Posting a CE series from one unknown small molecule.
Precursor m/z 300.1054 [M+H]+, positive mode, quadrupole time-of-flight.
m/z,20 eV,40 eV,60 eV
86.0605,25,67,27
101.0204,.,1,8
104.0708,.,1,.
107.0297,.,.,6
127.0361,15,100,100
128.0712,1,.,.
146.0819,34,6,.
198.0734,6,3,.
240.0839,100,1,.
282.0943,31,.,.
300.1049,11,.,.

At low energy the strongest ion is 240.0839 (C12H12F2NO2+), but at high energy 127.0361 (C7H5F2+) outgrows it.
- Deduce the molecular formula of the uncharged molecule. C14H15F2NO4
- What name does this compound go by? 2-{4-[2-(2,6-difluorophenyl)acetyl]morpholin-3-yl}acetic acid
- Proposed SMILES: O=C(O)CC1COCCN1C(=O)Cc1c(F)cccc1F
